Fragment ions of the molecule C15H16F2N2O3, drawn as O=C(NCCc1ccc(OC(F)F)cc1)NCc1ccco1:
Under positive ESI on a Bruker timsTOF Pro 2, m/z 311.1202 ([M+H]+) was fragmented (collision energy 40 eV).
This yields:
m/e,Relative,Annotation
70.0659,2.1,C4H8N+
80.0493,2.2,C5H6N+
81.0338,100.0,C5H5O+
98.0601,12.9,C5H8NO+
103.0543,3.0,C8H7+
121.0656,8.6,
171.0619,8.3,C9H9F2O+
CCS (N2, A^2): 162.0
